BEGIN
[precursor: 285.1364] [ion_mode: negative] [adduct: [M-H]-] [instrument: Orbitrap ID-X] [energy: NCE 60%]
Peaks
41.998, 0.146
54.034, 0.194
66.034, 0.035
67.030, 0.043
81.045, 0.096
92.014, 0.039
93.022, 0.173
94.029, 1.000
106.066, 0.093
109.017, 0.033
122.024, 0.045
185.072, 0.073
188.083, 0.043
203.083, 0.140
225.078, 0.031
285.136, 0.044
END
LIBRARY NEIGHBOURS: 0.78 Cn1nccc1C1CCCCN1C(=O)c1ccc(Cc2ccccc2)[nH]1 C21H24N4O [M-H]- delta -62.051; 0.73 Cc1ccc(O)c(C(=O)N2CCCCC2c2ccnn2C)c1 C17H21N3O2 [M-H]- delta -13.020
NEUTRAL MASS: 286.1430
FORMULA: C15H18N4O2
SMILES: Cn1nccc1C1CCCCN1C(=O)c1ccc[nH]c1=O
NAME: 3-[2-(1-methyl-1H-pyrazol-5-yl)piperidine-1-carbonyl]pyridin-2-ol
